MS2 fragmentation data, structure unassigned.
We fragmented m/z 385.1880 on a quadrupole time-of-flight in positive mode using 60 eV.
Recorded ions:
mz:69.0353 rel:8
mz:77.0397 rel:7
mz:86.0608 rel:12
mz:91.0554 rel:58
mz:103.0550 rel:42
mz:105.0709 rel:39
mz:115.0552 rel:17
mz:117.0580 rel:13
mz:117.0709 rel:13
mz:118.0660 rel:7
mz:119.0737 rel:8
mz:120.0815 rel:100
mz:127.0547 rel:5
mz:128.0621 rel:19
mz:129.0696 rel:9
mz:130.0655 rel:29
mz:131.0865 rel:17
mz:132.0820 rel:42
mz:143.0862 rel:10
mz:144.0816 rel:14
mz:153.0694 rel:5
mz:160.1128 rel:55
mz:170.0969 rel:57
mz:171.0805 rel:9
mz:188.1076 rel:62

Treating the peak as [M+H]+ leaves a neutral of 385.1880 - 1.0073 = 384.1807 Da.
82 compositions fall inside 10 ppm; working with C20H24N4O4 (+2.5 ppm; RDBE 11).
Fragment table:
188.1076 C12H14NO+, loss of C8H11N3O3
170.0969 C12H12N+, loss of C8H13N3O4
160.1128 C11H14N+, loss of C9H11N3O4
132.0820 C9H10N+, loss of C11H15N3O4
130.0655 C9H8N+, loss of C11H17N3O4
120.0815 C8H10N+, loss of C12H15N3O4
105.0709 C8H9+, loss of C12H16N4O4
103.0550 C8H7+, loss of C12H18N4O4
91.0554 C7H7+, loss of C13H18N4O4; benzyl/tropylium
Annotation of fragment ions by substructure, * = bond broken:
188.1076 *C(CN1CCCC1=O)c1ccccc1
120.0815 *CC(N*)c1ccccc1
105.0709 *CC(*)c1ccccc1
103.0550 *CC(*)c1ccccc1
The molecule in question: 1-(2-methoxyethyl)-6-oxo-N-[2-(2-oxopyrrolidin-1-yl)-1-phenylethyl]-1,6-dihydropyridazine-3-carboxamide (C20H24N4O4), SMILES COCCn1nc(C(=O)NC(CN2CCCC2=O)c2ccccc2)ccc1=O.
